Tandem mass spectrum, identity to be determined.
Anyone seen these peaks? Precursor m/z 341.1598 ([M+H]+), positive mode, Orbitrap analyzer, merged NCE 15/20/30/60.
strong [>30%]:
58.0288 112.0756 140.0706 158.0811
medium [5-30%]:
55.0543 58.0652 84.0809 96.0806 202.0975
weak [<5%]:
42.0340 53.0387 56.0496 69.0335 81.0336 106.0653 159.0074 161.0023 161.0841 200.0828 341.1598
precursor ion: C18H21N4O3+
formula: C18H20N4O3
rdbe: 11
smiles: CNC(=O)C1(c2nc(-c3ccc(N4CCCC4=O)cc3)no2)CCC1
